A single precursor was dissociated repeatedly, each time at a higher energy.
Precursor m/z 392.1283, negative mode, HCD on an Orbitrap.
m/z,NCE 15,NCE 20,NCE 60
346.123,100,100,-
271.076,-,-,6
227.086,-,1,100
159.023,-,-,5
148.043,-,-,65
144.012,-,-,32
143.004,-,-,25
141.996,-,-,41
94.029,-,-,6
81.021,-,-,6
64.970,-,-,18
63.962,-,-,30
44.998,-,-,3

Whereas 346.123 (C17H20N3O3S-) is the most intense fragment under gentle conditions, 227.086 (C10H15N2O2S-) prevails under harsh ones.
ADDUCT: [M+HCOO]-
FORMULA: C17H21N3O3S
SMILES: c1(S(=O)(=O)N2CCCCC2)cc(C(=O)Nc2ccccc2)n(C)c1
NAME: 1-METHYL-N-PHENYL-4-(PIPERIDINE-1-SULFONYL)-1H-PYRROLE-2-CARBOXAMIDE
